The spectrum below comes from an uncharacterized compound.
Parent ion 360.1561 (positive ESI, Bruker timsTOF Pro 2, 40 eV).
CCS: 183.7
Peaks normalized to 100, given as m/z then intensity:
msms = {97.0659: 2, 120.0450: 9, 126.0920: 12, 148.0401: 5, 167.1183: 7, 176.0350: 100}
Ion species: [M+H]+. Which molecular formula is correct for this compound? C18H21N3O5. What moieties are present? amide; benzene ring; pyrrolidine. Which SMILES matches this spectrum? CNC(=O)C12CCOCC1CN(C(=O)c1cccc3c1oc(=O)n3C)C2.
